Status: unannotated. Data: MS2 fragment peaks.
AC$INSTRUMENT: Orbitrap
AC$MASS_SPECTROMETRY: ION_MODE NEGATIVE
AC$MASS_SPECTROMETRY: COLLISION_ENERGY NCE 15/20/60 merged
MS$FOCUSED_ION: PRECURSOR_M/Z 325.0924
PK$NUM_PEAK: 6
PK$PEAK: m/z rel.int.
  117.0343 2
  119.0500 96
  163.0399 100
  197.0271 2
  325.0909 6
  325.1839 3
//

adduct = [M-H]-
neutral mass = 326.1002
precursor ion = C15H17O8-
fragments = 163.0399 C9H7O3-; 119.0500 C8H7O-
neutral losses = C6H10O5 (an anhydrohexose) to 163.0399
formula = C15H18O8
rdbe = 7
class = Cinnamic acids and derivatives / Hydroxycinnamic acids and derivatives
groups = ester, phenol, alcohol, glycoside, benzene ring
smiles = O=C(C=Cc1ccccc1O)OC1OC(CO)C(O)C(O)C1O
